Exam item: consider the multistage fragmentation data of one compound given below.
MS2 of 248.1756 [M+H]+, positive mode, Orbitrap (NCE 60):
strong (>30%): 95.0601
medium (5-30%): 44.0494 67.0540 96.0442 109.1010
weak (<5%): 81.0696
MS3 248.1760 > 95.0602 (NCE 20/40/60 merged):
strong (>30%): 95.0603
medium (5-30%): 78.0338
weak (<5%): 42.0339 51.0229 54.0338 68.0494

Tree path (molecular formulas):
C14H22N3O+ -(C9H15NO)-> C5H7N2+
{"formula": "C14H21N3O", "class": "Organic nitrogen compounds > Organonitrogen compounds > N-arylamides", "smiles": "CC(N)C1CCC(C(=O)Nc2ccncc2)CC1", "name": "trans-4-[(1R)-1-aminoethyl]-N-pyridin-4-ylcyclohexane-1-carboxamide"}
